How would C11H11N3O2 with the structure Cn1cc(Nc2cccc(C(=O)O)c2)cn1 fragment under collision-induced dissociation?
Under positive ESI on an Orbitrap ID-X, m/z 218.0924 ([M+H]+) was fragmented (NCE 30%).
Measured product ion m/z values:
44.0495=50.9
71.0603=28.1
131.0604=8.0
145.0761=17.7
148.0393=20.0
158.0713=7.4 C9H8N3+
159.0553=12.3
172.0870=38.4 C10H10N3+
173.0949=100.0 C10H11N3+
177.0660=7.7
200.0819=43.4 C11H10N3O+
218.0925=23.1 C11H12N3O2+
